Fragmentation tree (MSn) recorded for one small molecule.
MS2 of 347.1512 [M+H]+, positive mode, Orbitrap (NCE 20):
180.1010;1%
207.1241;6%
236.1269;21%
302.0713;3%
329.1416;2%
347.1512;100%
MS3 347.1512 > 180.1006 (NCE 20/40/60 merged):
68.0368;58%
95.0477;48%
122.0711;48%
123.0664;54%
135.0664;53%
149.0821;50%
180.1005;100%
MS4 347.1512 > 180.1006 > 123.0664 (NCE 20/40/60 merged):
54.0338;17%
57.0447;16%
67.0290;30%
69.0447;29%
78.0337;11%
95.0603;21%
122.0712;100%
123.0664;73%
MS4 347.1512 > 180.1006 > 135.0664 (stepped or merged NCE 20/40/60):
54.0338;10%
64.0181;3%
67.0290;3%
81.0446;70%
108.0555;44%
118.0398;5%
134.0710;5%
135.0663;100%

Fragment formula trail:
C17H20FN4O3+ -(C9H8FO2)-> C8H12N4O+ -(C3H5O)-> C5H7N4+
C17H20FN4O3+ -(C9H8FO2)-> C8H12N4O+ -(C2H5O)-> C6H7N4+
formula	C17H19FN4O3
smiles	CC(Oc1ccc(F)cc1)C(=O)Nc1cc(N2CCOCC2)ncn1
